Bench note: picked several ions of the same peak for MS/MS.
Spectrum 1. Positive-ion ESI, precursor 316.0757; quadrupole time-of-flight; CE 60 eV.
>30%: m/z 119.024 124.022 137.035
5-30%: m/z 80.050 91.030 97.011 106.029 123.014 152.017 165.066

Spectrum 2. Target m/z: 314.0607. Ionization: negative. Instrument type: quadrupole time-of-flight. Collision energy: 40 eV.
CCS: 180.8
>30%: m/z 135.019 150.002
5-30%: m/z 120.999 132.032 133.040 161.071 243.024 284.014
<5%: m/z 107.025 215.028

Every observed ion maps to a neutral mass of 315.0684 from 316.0757 as [M+H]+; 315.0680 from 314.0607 as [M-H]-.
Based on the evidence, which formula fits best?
C15H13N3O3S
What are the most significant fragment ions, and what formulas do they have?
from the [M-H]- precursor, 284.014 C13H6N3O3S-, 150.002 C7H4NOS-, 135.019 C6H3N2O2-, 132.032 C7H4N2O-, 120.999 C6H3NS-
Structure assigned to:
N-(1-ethyl-6-oxo-1,6-dihydropyridin-3-yl)-2-(furan-2-yl)-1,3-thiazole-4-carboxamide
Translate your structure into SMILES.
CCn1cc(NC(=O)c2csc(-c3ccco3)n2)ccc1=O
